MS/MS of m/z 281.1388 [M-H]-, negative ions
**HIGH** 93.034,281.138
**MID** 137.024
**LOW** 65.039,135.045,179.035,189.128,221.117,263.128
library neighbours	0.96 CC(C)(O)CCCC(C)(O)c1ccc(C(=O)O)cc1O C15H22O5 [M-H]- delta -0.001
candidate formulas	C10H23ClN4O3 (+0.7 ppm), C9H23N4O4P (+1.4 ppm), C15H22O5 (-2.3 ppm), C11H18F4N4 (-2.4 ppm); 9 CHNOPSFCl formulas within 5 ppm
formula	C15H22O5
class	Prenol lipids / Sesquiterpenoids
np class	Terpenoids / Sesquiterpenoids
name	12-Hydroxysydonic acid
smiles	CC(CO)CCCC(C)(O)c1ccc(C(=O)O)cc1O
instrument	Orbitrap ID-X
collision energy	stepped or merged NCE 20/45/60
